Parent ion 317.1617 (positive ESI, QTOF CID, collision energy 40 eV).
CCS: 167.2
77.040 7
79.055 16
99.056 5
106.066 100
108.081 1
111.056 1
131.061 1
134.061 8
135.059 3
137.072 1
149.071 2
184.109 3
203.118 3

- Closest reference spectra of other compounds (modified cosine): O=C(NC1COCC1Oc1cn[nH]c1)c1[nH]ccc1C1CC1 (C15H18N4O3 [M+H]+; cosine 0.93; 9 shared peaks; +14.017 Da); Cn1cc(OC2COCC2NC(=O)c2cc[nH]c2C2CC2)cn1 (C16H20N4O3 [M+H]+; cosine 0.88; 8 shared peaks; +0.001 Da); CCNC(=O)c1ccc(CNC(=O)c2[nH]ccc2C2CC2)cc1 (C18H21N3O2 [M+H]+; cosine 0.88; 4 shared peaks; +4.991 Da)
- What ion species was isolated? [M+H]+
- Which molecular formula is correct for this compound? C16H20N4O3
- State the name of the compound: 3-cyclopropyl-N-[(3S,4S)-4-[(1-methyl-1H-pyrazol-4-yl)oxy]oxolan-3-yl]-1H-pyrrole-2-carboxamide
- Enter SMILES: Cn1cc(OC2COCC2NC(=O)c2[nH]ccc2C2CC2)cn1
